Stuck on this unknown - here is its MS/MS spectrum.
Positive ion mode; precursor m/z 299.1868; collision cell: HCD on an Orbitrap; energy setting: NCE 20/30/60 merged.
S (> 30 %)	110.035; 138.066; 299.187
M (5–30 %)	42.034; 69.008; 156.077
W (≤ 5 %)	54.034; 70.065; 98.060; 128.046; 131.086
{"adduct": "[M+H]+", "neutral_mass": "298.1794", "precursor_ion": "C17H23N4O+", "fragments": "138.066 C6H8N3O+; 110.035 C4H4N3O+; 54.034 C3H4N+; 42.034 C2H4N+", "formula": "C17H22N4O", "rdbe": "9", "groups": "amide; benzene ring", "smiles": "CCn1nc(C)c(C(=O)N2CCCCCc3ccccc32)n1"}
